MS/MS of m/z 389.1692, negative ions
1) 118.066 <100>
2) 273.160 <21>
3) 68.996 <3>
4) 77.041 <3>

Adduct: [M+HCOO]-
Formula: C17H23F3N2O2
Smiles: CC(NC(=O)NC1CCC(CO)CC1)(c1ccccc1)C(F)(F)F
Instrument: Bruker timsTOF Pro 2
Collision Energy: 40 eV
Ccs: 191.7
